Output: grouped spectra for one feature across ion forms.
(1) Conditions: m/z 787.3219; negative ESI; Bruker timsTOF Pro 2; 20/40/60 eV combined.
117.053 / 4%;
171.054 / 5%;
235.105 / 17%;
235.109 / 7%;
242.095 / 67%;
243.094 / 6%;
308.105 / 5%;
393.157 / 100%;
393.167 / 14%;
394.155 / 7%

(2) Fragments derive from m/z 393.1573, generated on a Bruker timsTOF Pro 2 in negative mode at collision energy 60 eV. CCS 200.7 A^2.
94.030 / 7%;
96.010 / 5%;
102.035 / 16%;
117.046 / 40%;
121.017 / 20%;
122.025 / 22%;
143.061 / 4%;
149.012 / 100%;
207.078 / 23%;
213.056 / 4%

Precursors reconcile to 394.1646 from 787.3219 as [2M-H]-; 394.1646 from 393.1573 as [M-H]-.
Q: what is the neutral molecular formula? C21H22N4O4. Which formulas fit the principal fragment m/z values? from the [2M-H]- precursor, 393.157 C21H21N4O4-, 308.105 C17H14N3O3-, 242.095 C13H12N3O2-, 235.109 C12H15N2O3-. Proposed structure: CCN(CC(=O)Nc1ccc2c(c1)OCCO2)C(=O)CNc1ccc(C#N)cc1.
